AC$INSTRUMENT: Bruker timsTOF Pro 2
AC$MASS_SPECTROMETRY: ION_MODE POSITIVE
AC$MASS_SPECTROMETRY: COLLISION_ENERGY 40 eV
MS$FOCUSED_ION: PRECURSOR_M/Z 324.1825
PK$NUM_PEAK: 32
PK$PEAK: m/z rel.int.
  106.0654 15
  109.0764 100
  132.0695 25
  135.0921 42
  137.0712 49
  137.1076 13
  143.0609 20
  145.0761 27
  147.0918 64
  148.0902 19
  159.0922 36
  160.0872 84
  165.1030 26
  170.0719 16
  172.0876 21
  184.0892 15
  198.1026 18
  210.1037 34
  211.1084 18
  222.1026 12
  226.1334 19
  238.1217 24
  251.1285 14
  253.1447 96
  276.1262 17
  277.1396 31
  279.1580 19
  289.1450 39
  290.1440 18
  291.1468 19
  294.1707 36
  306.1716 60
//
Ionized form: [M+H]+. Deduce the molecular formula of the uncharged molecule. C18H21N5O. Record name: N-[(2R,3S)-2-(1,5-dimethyl-1H-pyrazol-4-yl)oxolan-3-yl]-8-methylquinazolin-4-amine. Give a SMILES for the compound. c1cc(C)c2ncnc(NC3CCOC3c3cnn(C)c3C)c2c1.
